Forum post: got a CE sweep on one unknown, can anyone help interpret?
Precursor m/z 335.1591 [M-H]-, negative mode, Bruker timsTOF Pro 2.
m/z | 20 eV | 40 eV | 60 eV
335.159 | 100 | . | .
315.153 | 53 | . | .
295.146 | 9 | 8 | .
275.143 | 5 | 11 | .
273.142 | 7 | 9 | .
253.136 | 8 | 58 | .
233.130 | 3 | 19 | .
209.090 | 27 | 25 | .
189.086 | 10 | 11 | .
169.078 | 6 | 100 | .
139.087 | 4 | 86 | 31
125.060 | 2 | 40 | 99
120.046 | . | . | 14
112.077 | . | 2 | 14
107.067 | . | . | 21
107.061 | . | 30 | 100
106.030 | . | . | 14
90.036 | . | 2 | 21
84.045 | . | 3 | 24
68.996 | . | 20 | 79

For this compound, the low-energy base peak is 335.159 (C15H22F3N2O3-) and the high-energy base peak is 107.061 (C6H7N2-).
- Determine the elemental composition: C15H23F3N2O3
- Putative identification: N-{1-[2-(oxan-4-yl)acetyl]-6-(trifluoromethyl)piperidin-3-yl}acetamide
- SMILES: CC(=O)NC1CCC(C(F)(F)F)N(C(=O)CC2CCOCC2)C1
